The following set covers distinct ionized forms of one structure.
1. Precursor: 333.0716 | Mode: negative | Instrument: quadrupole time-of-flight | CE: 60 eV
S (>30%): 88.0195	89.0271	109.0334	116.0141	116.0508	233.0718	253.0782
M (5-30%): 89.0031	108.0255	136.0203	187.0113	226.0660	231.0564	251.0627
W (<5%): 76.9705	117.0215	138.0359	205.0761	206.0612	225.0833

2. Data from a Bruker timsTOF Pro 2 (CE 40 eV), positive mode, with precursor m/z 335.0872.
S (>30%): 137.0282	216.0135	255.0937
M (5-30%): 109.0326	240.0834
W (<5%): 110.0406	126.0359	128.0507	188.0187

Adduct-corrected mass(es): 334.0789 from 333.0716 as [M-H]-, 334.0799 from 335.0872 as [M+H]+.
Q: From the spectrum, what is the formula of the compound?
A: C16H15FN2O3S
Q: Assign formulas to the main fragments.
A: from the [M+H]+ precursor, 255.0937 C15H12FN2O+, 216.0135 C8H7FNO3S+, 188.0187 C7H7FNO2S+
Q: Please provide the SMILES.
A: CS(=O)(=O)Nc1cc(C(=O)N2CCc3ccccc32)ccc1F
